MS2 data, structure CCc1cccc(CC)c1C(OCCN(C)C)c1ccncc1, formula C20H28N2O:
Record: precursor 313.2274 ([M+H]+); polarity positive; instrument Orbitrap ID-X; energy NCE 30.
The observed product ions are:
180.081/0.03|195.104/0.20|197.133/0.06|208.112/0.02|209.120/0.19|222.128/0.09|224.143/1.00
